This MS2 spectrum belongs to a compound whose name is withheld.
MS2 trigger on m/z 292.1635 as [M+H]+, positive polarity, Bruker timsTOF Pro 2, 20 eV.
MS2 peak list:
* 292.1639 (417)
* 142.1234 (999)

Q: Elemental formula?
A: C13H20F3N3O
Q: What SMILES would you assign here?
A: CC(O)C1CCN(Cc2nccn2CC(F)(F)F)CC1
